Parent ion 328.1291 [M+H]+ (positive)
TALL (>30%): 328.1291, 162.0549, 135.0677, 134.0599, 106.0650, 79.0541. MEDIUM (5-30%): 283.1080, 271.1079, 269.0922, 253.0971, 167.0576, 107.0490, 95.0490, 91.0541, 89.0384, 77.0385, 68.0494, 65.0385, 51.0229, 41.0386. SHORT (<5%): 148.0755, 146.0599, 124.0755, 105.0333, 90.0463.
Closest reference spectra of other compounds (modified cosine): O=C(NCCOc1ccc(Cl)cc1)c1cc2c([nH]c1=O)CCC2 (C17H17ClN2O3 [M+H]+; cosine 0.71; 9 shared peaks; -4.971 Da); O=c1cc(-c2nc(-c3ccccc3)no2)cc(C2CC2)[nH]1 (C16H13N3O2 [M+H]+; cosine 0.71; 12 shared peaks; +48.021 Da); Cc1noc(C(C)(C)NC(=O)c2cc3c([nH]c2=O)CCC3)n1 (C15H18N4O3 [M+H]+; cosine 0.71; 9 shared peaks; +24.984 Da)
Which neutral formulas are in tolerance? C17H17N3O4 (-0.3 ppm), C17H23ClFNS (-1.7 ppm), C11H18N7O3P (+2.9 ppm); 24 CHNOPSFCl formulas within 5 ppm
Which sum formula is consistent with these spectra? C17H17N3O4
Formula, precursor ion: C17H18N3O4+
Which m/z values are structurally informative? 77.0385 = phenyl
What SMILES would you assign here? NC(=O)COc1ccc(NC(=O)c2cc(C3CC3)[nH]c(=O)c2)cc1
Library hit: N-[4-(carbamoylmethoxy)phenyl]-6-cyclopropyl-2-oxo-1,2-dihydropyridine-4-carboxamide
Instrument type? Orbitrap ID-X, MSn scans merged into one pseudo-MS2
Which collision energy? merged NCE 20/30/40/45/60
